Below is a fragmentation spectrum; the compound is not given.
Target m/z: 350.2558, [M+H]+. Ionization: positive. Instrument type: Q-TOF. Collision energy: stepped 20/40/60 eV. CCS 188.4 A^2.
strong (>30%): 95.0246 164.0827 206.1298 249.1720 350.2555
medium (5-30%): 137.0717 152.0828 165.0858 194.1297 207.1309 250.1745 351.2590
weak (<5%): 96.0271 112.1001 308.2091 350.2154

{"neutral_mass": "349.2478", "precursor_ion": "C18H32N5O2+", "fragments": "249.1720 C13H21N4O+; 206.1298 C11H16N3O+; 164.0827 C8H10N3O+", "formula": "C18H31N5O2", "rdbe": "6", "groups": "amide; tertiary amine; pyrazole", "smiles": "CCN(CC)C(=O)CN1CCCN(C(=O)c2ccnn2C(C)C)CC1"}
